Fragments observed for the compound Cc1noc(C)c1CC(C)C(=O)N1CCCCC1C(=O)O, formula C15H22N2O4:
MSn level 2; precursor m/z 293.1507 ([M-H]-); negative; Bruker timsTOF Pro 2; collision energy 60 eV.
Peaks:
m/z,INTENSITY
149.047,0.10
148.042,0.05
136.053,0.04
134.023,0.06
128.071,1.00
122.061,0.14
121.053,0.08
108.044,0.05
96.047,0.07
81.034,0.07
65.998,0.06
CCS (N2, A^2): 170.5
